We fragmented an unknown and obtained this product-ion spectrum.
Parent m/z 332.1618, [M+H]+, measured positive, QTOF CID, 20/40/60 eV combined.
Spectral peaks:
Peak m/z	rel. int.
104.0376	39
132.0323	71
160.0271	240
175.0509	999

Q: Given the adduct [M+H]+, what is the neutral mass? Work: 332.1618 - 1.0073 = 331.1545 Da.
10 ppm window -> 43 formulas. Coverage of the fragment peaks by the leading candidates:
C15H26NO5P -1.0 ppm, 100%
C16H26ClNO4 -1.5 ppm, 100%
C17H21N3O4 +4.0 ppm, 100%
Candidate C17H21N3O4 preferred (+4.0 ppm, RDBE 9); candidates such as C15H26NO5P achieve the same coverage only with more heteroatom kinds.
Fragment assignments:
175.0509 C9H7N2O2+, loss of C8H15NO2
160.0271 C8H4N2O2+, loss of C9H18NO2
132.0323 C7H4N2O+, loss of C10H18NO3
104.0376 C6H4N2+, loss of C11H18NO4
Assign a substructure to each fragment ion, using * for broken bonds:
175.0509 *C(=O)c1cnn2cccc(OC)c12
160.0271 *Oc1cccn2ncc(C(*)=O)c12
132.0323 *Oc1cccn2ncc(*)c12
Output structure CCOC(=O)C1CCCN(C(=O)c2cnn3cccc(OC)c23)C1, formula C17H21N3O4.
